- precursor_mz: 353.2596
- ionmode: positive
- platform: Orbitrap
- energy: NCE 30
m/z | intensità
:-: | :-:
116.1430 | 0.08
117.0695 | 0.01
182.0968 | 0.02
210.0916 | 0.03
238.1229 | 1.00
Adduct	[M]+
Formula	C23H33N2O+
Smiles	CC(C)[N+](C)(CCC(C(N)=O)(c1ccccc1)c1ccccc1)C(C)C
Name	isopropamide
